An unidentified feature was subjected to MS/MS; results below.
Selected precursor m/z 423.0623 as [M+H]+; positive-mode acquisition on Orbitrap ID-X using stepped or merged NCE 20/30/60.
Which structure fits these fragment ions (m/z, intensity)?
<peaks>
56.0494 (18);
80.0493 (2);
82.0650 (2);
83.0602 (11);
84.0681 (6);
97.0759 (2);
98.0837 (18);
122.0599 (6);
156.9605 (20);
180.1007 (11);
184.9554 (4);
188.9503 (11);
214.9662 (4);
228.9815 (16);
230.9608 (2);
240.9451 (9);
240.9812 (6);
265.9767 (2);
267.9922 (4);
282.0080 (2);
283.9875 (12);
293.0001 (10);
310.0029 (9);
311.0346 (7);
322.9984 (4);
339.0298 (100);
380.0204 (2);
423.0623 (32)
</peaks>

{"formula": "C18H16Cl2N4O4", "smiles": "Cc1nonc1CN1CCN(C(=O)c2cc(=O)c3cc(Cl)cc(Cl)c3o2)CC1"}
